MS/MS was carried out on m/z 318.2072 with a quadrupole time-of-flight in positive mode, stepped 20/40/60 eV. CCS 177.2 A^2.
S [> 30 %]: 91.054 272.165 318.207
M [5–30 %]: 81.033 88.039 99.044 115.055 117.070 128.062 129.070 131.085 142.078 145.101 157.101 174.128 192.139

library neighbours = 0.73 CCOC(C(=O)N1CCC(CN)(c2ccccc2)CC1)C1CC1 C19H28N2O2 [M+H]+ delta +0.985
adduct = [M+H]+
neutral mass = 317.1991
formula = C19H27NO3
fragments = 272.165 C17H22NO2+, 192.139 C12H18NO+, 91.054 C7H7+
diagnostic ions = 91.054 = benzyl/tropylium
rdbe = 7
groups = amide; alcohol; benzene ring; piperidine
smiles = CCOC1CC(C(=O)N2CCC(c3ccccc3)C(CO)C2)C1
name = [(3R,4R)-1-(3-ethoxycyclobutanecarbonyl)-4-phenylpiperidin-3-yl]methanol
